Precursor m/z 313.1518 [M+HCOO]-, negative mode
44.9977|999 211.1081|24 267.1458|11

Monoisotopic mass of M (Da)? 268.1535. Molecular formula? C12H20N4O3. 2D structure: Cn1cnn(CC(=O)NCC2(O)CCCCC2)c1=O. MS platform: Orbitrap ID-X. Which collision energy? NCE 20%.
